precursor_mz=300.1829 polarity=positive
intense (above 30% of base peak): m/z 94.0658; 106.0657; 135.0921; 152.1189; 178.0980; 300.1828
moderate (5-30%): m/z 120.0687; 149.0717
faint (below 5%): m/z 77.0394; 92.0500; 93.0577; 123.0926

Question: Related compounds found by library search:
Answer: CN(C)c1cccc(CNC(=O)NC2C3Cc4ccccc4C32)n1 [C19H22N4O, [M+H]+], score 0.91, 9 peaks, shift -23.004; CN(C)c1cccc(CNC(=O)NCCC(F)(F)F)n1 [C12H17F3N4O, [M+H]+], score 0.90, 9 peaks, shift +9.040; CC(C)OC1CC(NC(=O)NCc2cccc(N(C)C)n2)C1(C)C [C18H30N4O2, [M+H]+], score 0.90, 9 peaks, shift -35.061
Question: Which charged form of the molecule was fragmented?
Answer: [M+H]+
Question: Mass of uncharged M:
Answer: 299.1746
Question: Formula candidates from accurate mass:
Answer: C16H21N5O (+3.4 ppm), C10H23F2N5O3 (-4.3 ppm), C13H25N5OS (-7.9 ppm); 15 CHNOPSFCl formulas within 10 ppm
Question: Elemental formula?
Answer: C16H21N5O
Question: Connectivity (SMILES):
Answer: CN(C)c1cccc(CNC(=O)NCCc2cccnc2)n1
Question: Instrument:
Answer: Bruker timsTOF Pro 2
Question: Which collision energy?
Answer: 20/40/60 eV combined
